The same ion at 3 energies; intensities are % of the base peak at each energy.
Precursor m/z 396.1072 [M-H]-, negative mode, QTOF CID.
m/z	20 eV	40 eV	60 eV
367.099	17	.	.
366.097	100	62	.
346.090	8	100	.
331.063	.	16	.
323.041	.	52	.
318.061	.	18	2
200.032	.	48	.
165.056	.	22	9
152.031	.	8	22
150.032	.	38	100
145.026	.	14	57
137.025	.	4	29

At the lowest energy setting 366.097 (C18H15F3NO4-) is the base peak; at the highest, 150.032 (C8H6O3-) is.
Q: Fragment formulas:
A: 366.097 C18H15F3NO4-; 346.090 C18H14F2NO4-; 323.041 C15H8F3NO4-; 200.032 C9H5F3NO-; 165.056 C9H9O3-; 152.031 C8H4F2N-; 150.032 C8H6O3-; 145.026 C7H4F3-
Q: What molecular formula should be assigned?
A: C19H18F3NO5
Q: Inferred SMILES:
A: COc1cc(C(=O)NC(CO)c2ccc(C(F)(F)F)cc2)cc2c1OCCO2
